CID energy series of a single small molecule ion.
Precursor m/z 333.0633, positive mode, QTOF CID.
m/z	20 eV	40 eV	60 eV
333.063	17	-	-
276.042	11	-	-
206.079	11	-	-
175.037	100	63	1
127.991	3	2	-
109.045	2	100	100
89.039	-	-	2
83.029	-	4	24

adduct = [M+H]+
fragments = 206.079 C9H11F3NO+; 175.037 C8H6F3O+
formula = C12H11F3N4O2S
smiles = CN(Cc1ccccc1OC(F)(F)F)C(=O)Nc1nncs1
